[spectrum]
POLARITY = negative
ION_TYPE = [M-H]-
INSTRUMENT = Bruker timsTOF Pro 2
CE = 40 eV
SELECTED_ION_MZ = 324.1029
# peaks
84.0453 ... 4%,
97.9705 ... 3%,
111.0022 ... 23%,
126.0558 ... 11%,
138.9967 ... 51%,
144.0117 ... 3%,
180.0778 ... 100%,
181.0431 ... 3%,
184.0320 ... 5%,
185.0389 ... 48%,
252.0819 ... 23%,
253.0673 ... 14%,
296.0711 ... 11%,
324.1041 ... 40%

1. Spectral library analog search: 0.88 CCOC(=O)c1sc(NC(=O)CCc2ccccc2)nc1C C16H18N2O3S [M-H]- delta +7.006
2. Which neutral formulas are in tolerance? C14H25ClFNS2 (+0.2 ppm), C14H19N3O4S (+1.7 ppm), C13H22F2NO2PS (+7.6 ppm), C10H15N9O2S (+9.9 ppm); 55 CHNOPSFCl formulas within 10 ppm
3. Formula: C14H19N3O4S
4. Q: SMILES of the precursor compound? CCOC(=O)c1sc(NC(=O)C2(C)CCC(=O)NC2)nc1C
